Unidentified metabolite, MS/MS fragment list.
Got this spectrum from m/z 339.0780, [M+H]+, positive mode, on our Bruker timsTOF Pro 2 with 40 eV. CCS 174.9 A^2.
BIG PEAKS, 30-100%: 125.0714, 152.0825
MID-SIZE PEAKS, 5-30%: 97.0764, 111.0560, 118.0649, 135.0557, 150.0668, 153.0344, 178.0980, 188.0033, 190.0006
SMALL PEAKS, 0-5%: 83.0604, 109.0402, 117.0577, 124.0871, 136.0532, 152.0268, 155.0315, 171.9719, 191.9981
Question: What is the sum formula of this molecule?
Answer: C15H16Cl2N4O
Question: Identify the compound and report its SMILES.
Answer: N1(c2nccn(C)c2=O)CCN(c2c(Cl)cccc2Cl)CC1
